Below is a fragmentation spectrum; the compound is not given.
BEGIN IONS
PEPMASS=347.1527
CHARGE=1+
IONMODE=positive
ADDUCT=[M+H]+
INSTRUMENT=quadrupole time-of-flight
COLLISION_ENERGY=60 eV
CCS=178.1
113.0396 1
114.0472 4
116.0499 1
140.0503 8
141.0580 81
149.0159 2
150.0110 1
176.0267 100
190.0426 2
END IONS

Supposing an [M+H]+ ion, M works out to 347.1527 - 1.0073 = 346.1454 Da.
72 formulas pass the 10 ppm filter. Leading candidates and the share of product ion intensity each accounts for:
C19H23ClN2O2 +1.8 ppm, 100%
C18H23N2O3P +2.3 ppm, 100%
C17H19FN4O3 +3.8 ppm, 100%
The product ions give C19H23ClN2O2 and C18H23N2O3P the same support; formula: C19H23ClN2O2 (+1.8 ppm, RDBE 9).
Product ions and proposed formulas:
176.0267 C10H7ClN+, loss of C9H17NO2
141.0580 C10H7N+, loss of C9H17ClNO2
140.0503 C10H6N+, loss of C9H18ClNO2
Explained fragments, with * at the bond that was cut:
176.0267 *Cc1cc(Cl)cc2cccnc12
141.0580 *Cc1cc(*)cc2cccnc12
140.0503 *Cc1cc(*)cc2cccnc12
Compound: OC1CCCC1C1COCCN1Cc1cc(Cl)cc2cccnc12; Formula: C19H23ClN2O2
